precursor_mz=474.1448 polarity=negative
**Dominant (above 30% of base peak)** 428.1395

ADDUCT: [M+HCOO]-
NEUTRAL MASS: 429.1471
FORMULA: C20H23N5O4S
FRAGMENTS: 428.1395 C20H22N5O4S-
SMILES: CCn1cnc(S(=O)(=O)N2CCC(C(=O)Nc3cccc(-c4ccno4)c3)CC2)c1
NAME: 1-[(1-ETHYL-1H-IMIDAZOL-4-YL)SULFONYL]-N-[3-(1,2-OXAZOL-5-YL)PHENYL]PIPERIDINE-4-CARBOXAMIDE
INSTRUMENT: Orbitrap ID-X
COLLISION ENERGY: NCE 15
